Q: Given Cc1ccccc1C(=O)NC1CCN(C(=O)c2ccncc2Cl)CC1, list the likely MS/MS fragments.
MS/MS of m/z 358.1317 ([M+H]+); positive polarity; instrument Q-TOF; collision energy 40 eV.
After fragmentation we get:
HIGH (above 30% of base peak) | 91.054 [C7H7+], 119.049 [C8H7O+]
MID (5-30%) | 114.011 [C5H5ClN+], 139.990 [C6H3ClNO+]
LOW (below 5%) | 82.065 [C5H8N+], 187.087 [C11H11N2O+]
Collision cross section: 191.1
